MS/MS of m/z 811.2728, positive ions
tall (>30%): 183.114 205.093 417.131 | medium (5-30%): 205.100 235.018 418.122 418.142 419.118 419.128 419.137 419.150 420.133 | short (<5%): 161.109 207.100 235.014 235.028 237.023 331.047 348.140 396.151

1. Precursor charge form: [2M+Na]+
2. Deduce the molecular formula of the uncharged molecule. C18H23ClN4O4
3. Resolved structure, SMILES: COc1cc(-c2noc(CCC(=O)N3CCNC(C)C3)n2)cc(Cl)c1OC
4. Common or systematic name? 3-[3-(3-chloro-4,5-dimethoxyphenyl)-1,2,4-oxadiazol-5-yl]-1-(3-methylpiperazin-1-yl)propan-1-one
5. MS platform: Bruker timsTOF Pro 2
6. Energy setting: 60 eV
7. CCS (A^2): 268.4
